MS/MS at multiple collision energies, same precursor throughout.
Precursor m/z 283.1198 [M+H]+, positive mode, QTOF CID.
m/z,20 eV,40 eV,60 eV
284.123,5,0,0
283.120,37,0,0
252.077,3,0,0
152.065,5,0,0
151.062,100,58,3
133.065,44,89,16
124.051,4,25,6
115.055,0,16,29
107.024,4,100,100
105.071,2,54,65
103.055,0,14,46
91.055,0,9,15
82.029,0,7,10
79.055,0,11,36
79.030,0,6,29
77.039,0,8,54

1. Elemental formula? C15H14N4O2
2. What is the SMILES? Cc1noc2ncnc(NC3c4ccccc4CC3O)c12
